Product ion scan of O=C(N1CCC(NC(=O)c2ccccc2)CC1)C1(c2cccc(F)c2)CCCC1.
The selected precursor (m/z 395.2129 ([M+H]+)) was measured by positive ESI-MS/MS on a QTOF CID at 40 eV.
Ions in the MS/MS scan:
84.081(6)
105.034(8)
109.045(87)
163.092(100)
205.134(9)
Ion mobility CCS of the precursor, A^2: 192.9
